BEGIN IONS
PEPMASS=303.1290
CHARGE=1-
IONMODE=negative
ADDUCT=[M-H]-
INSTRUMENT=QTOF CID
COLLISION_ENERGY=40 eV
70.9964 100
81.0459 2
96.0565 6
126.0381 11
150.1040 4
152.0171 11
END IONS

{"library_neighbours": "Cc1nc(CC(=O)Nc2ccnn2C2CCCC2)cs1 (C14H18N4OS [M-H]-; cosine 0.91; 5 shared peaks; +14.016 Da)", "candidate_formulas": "C15H26ClO2P (+1.3 ppm), C15H20N4OS (+1.6 ppm), C8H17FN10S (+6.7 ppm), C11H22F2O7 (+9.6 ppm); 31 CHNOPSFCl formulas within 10 ppm", "formula": "C15H20N4OS", "precursor_ion": "C15H19N4OS-", "smiles": "n1c(CC(=O)Nc2c(C)cnn2CC2CC2)csc1CC", "name": "N-[1-(cyclopropylmethyl)-4-methyl-1H-pyrazol-5-yl]-2-(2-ethyl-1,3-thiazol-4-yl)acetamide"}
